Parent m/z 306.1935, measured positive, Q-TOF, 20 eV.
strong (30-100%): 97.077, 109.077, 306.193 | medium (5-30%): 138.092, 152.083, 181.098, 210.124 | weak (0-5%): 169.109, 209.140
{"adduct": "[M+H]+", "formula": "C15H23N5O2", "groups": "urea, pyrazole", "smiles": "CCC(NC(=O)NCc1c(C)n[nH]c1C)c1c(C)noc1C"}
